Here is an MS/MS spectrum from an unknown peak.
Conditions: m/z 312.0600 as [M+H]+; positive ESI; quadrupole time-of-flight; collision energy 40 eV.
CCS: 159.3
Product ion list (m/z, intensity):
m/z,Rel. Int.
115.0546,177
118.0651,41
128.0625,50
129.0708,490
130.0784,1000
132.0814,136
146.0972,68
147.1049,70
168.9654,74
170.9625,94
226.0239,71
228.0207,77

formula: C14H18BrNO2
smiles: c1ccc(C2(CNC(=O)CCOC)CC2)c(Br)c1
